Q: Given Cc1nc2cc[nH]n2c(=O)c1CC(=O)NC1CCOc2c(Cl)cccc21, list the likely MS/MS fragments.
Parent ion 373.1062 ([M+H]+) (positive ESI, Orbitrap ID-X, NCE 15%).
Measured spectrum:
strong (>30%): 190.061 [C9H8N3O2+] 207.088 [C9H11N4O2+]
medium (5-30%): 167.026 [C9H8ClO+]
weak (<5%): 162.066 [C8H8N3O+]
